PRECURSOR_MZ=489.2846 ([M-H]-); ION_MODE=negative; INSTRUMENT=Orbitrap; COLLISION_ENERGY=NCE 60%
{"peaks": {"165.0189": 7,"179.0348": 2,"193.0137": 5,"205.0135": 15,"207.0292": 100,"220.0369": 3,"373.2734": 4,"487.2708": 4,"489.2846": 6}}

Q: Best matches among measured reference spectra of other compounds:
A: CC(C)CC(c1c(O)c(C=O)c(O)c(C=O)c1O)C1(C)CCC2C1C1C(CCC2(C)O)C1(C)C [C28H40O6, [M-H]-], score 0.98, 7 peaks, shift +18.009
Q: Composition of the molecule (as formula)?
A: C28H42O7
Q: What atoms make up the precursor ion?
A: C28H41O7-
Q: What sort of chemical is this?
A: Prenol lipids / Sesquiterpenoids
Q: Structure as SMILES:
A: CC(C)CC(c1c(O)c(C=O)c(O)c(C=O)c1O)C1CCC(C)(O)C2CC(C(C)(C)O)CCC12C
Q: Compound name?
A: Macrocarpal J
Q: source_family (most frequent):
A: Myrtaceae
